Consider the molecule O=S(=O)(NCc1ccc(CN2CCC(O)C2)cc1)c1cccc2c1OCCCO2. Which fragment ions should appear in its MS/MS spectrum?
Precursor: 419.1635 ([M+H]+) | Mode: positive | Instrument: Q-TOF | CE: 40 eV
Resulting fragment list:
86.061: 35, 91.055: 511, 105.071: 58, 118.066: 1000, 119.073: 625, 134.061: 231, 141.001: 29, 163.076: 29, 168.996: 42, 190.123: 26, 197.027: 655, 267.125: 27, 268.132: 32, 314.085: 33, 332.096: 63, 419.164: 27
Collision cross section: 192.2
